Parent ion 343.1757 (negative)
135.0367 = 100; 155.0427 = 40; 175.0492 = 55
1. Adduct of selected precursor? [M-H]-
2. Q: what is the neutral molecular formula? C16H23F3N4O
3. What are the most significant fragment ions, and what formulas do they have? 175.0492 C7H6F3N2-, 155.0427 C7H5F2N2-, 135.0367 C7H4FN2-
4. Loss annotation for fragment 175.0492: C9H16N2O
5. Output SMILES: Cc1cc(NC(=O)NCC2CCCCN(C)C2)cnc1C(F)(F)F
6. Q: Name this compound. 3-[5-methyl-6-(trifluoromethyl)pyridin-3-yl]-1-[(1-methylazepan-3-yl)methyl]urea
7. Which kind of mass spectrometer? Bruker timsTOF Pro 2
8. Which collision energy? 40 eV
9. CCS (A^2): 186.8
